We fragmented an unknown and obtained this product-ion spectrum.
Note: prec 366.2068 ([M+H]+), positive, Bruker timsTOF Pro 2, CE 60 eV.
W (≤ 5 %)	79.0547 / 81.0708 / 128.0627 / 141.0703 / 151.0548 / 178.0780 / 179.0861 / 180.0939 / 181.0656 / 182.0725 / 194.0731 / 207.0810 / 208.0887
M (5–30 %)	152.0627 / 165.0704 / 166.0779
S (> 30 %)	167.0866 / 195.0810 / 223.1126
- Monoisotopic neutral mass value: 365.1991
- What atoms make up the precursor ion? C23H28NO3+
- Identify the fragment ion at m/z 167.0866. C13H11+
- Which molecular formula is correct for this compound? C23H27NO3
- Structural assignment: O=C(NCc1ccc(-c2ccc3c(c2)CCCO3)cc1)C1CCC(O)CC1
